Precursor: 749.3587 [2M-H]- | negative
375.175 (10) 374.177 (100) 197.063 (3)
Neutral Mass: 375.1834
Formula: C24H25NO3
Smiles: O=C(CCc1ccc(-c2ccccc2)o1)N1CCC(c2ccc(O)cc2)CC1
Instrument: Bruker timsTOF Pro 2
Collision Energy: 60 eV
Ccs: 276.4
